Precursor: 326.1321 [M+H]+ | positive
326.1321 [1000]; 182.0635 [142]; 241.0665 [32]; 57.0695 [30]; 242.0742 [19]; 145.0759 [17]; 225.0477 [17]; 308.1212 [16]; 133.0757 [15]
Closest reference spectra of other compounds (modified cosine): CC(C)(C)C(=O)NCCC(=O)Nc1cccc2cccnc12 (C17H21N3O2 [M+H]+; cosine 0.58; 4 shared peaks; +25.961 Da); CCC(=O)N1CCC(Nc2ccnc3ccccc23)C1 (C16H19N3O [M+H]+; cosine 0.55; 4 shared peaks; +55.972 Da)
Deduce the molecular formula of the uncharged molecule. C18H19N3OS
Which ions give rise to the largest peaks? 57.0695 C4H9+
Are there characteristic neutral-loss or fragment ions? 57.0695 = butyl cation
Which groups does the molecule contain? amide, benzene ring, pyridine, thiazole
What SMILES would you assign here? CC(C)(C)C(=O)N(Cc1ccccn1)c1nc2ccccc2s1
Instrument: Orbitrap ID-X
Energy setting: 20% (normalized)
